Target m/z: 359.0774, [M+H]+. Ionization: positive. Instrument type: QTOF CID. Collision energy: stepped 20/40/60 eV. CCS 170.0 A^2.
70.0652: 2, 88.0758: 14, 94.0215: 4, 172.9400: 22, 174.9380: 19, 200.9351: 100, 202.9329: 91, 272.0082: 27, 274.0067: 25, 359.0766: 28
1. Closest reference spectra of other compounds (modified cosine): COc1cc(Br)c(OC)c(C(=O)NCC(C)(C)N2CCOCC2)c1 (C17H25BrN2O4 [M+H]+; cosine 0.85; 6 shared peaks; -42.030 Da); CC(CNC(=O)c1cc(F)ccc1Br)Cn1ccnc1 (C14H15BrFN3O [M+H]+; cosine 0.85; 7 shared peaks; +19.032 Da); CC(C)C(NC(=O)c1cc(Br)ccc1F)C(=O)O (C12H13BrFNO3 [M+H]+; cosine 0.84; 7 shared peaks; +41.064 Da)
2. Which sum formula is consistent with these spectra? C15H20BrFN2O2
3. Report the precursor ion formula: C15H21BrFN2O2+
4. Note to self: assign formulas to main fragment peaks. 272.0082 C11H12BrFNO+, 200.9351 C7H3BrFO+, 172.9400 C6H3BrF+, 94.0215 C6H3F+, 88.0758 C4H10NO+
5. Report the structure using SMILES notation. CC(C)(CNC(=O)c1ccc(F)cc1Br)N1CCOCC1
6. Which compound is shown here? 2-bromo-4-fluoro-N-[2-methyl-2-(morpholin-4-yl)propyl]benzamide
